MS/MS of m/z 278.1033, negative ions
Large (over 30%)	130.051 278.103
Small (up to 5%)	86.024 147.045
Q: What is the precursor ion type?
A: [M-H]-
Q: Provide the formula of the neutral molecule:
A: C14H17NO5
Q: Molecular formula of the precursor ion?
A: C14H16NO5-
Q: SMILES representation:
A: O=C(O)CC(NC(=O)C1COCCO1)c1ccccc1
Q: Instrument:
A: Bruker timsTOF Pro 2
Q: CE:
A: 20 eV
Q: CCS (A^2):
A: 181.1
